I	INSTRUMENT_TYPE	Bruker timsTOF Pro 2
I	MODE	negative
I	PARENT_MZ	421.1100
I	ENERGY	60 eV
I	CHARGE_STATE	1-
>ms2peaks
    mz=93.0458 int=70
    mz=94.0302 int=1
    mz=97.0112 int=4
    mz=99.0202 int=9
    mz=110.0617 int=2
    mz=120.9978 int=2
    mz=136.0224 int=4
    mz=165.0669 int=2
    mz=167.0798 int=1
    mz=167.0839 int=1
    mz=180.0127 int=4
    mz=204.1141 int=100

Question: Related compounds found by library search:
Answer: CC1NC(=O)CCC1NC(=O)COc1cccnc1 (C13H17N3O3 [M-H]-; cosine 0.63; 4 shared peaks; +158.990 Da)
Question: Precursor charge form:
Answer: [M+Cl]-
Question: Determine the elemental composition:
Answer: C19H22N4O3S
Question: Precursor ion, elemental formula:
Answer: C19H22ClN4O3S-
Question: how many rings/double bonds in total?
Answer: 11
Question: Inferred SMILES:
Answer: Cc1ccc(C(=O)NCC(=O)N2CCC(C(=O)Nc3ccncc3)CC2)s1
